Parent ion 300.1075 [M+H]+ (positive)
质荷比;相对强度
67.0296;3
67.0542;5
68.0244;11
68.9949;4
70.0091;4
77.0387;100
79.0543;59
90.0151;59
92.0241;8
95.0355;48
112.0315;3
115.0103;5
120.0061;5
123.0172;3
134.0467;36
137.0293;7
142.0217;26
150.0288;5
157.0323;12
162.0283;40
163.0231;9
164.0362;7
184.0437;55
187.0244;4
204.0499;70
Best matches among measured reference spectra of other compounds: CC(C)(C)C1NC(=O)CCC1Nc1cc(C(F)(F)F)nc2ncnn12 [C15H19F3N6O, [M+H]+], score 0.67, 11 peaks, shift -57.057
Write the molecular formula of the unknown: C12H12F3N5O
Which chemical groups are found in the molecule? alcohol; pyrimidine; trifluoromethyl
Substance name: [(1R,4S)-4-{[5-(trifluoromethyl)-[1,2,4]triazolo[1,5-a]pyrimidin-7-yl]amino}cyclopent-2-en-1-yl]methanol
Structure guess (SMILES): OCC1C=CC(Nc2cc(C(F)(F)F)nc3ncnn23)C1
Which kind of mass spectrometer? Bruker timsTOF Pro 2
Collision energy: 60 eV
CCS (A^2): 163.8
